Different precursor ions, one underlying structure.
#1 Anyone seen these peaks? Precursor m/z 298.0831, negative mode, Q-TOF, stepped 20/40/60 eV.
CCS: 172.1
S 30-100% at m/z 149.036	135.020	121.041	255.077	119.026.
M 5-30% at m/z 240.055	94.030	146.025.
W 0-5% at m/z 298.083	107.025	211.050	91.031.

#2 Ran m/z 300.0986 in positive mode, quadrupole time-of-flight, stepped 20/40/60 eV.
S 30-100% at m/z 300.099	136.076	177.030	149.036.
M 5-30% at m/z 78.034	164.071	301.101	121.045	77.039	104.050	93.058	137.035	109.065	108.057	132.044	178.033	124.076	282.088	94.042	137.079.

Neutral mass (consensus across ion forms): 299.0904 from 298.0831 as [M-H]-; 299.0913 from 300.0986 as [M+H]+
FORMULA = C15H13N3O4
FRAGMENTS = from the [M-H]- precursor, 149.036 C7H5N2O2-, 146.025 C8H4NO2-, 135.020 C6H3N2O2-, 121.041 C6H5N2O-, 119.026 C6H3N2O-
SMILES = COc1cccc(NC(=O)Cn2c(=O)oc3cccnc32)c1
